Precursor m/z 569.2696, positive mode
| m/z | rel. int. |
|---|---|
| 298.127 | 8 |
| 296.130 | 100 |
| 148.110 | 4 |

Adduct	[2M+Na]+
Formula	C13H23NO3S
Precursor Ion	C26H46N2NaO6S2+
Fragments	296.130 C13H23NNaO3S+, 148.110 C8H15NNa+
Groups	amide, sulfone, piperidine
Smiles	C1CC2CCCC2N(C(=O)CS(=O)(=O)C(C)C)C1
Instrument	Bruker timsTOF Pro 2
Collision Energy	40 eV
Ccs	237.7
